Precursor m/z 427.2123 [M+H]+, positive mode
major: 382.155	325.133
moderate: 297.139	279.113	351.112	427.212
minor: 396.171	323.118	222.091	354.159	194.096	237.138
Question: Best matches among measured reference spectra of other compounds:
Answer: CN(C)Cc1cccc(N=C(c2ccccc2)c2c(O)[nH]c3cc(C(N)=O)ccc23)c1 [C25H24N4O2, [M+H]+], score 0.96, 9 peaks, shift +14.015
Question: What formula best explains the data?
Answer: C26H26N4O2
Question: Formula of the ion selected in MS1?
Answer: C26H27N4O2+
Question: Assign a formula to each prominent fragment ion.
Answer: 396.171 C25H22N3O2+; 382.155 C24H20N3O2+; 351.112 C23H15N2O2+; 325.133 C22H17N2O+; 297.139 C21H17N2+
Question: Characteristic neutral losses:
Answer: CH5N (methylamine) to 396.171; C2H7N (dimethylamine or ethylamine) to 382.155
Question: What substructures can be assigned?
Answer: amide, tertiary amine, benzene ring, indole
Question: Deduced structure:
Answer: CNC(=O)c1ccc2c(C(=Nc3cccc(CN(C)C)c3)c3ccccc3)c(O)[nH]c2c1
Question: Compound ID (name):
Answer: MEK inhibitor
Question: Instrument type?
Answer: Orbitrap ID-X
Question: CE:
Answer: 30% (normalized)
